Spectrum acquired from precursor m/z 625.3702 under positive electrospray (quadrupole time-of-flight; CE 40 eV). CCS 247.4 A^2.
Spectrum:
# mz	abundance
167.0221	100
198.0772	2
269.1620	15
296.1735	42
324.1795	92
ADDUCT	[2M+Na]+
FORMULA	C16H23N5O
FRAGMENTS	324.1795 C16H23N5NaO+
SMILES	CCC(CC)CN(CC)C(=O)c1ccccc1-n1cnnn1
